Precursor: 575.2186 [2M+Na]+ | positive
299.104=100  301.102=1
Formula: C11H20N2O4S
Fragments: 299.104 C11H20N2NaO4S+
Instrument: Bruker timsTOF Pro 2
Collision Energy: 40 eV
Ccs: 223.0
